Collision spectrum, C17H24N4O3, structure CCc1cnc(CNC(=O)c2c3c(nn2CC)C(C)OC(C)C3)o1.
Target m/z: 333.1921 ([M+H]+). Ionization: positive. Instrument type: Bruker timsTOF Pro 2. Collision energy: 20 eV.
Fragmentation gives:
110.0603|15(C6H8NO+) 127.0873|5(C6H11N2O+) 161.1084|2(C10H13N2+) 163.0872|11(C9H11N2O+) 163.1237|3(C10H15N2+) 181.1341|4(C10H17N2O+) 189.1030|50(C11H13N2O+) 206.1290|3(C11H16N3O+) 207.1138|100(C11H15N2O2+) 286.1552|2(C16H20N3O2+) 289.1657|3(C15H21N4O2+) 315.1821|65(C17H23N4O2+) 333.1922|51(C17H25N4O3+)
CCS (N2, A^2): 186.5
